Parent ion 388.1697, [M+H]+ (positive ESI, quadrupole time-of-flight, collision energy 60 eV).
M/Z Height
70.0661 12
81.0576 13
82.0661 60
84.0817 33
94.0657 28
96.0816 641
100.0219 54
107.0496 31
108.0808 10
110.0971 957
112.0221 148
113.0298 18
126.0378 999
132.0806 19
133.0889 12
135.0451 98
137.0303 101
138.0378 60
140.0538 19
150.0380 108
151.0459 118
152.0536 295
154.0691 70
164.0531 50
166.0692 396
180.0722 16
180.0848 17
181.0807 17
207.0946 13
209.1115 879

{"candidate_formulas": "C20H25N3O3S (+2.0 ppm), C10H23F6N7S (-4.0 ppm), C15H29ClF2N3O2P (-7.7 ppm), C17H35Cl2NS2 (+9.4 ppm); 94 CHNOPSFCl formulas within 10 ppm", "formula": "C20H25N3O3S", "precursor_ion": "C20H26N3O3S+", "fragments": "209.1115 C11H17N2S+, 126.0378 C6H8NS+, 110.0971 C7H12N+", "smiles": "Cc1csc(C2CCCN(C(C)C(=O)NCc3ccc(C(=O)O)cc3)C2)n1"}
